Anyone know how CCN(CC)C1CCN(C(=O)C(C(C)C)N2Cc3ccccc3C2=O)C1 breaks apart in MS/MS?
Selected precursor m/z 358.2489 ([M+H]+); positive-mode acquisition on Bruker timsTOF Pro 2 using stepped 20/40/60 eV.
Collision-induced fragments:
mass/charge | INTENSITY | assignment
:-: | :-: | :-:
116.0497 | 3 | C8H6N+
121.0651 | 4 | C8H9O+
134.0603 | 30 | C8H8NO+
146.0603 | 13 | C9H8NO+
188.1076 | 100 | C12H14NO+
216.1027 | 16 | C13H14NO2+
358.2495 | 39 | C21H32N3O2+
